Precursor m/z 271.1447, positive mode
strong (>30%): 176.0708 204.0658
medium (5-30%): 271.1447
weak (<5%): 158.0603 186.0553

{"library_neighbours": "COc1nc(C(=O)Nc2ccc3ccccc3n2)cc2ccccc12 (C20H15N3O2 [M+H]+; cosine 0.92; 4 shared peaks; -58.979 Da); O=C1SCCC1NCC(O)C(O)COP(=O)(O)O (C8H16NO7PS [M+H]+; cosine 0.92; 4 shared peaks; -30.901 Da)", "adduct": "[M+H]+", "formula": "C16H18N2O2", "rdbe": "9", "smiles": "COc1ccc2nc(C(=O)N3CCCCC3)ccc2c1", "instrument": "Orbitrap ID-X", "collision_energy": "NCE 30%"}
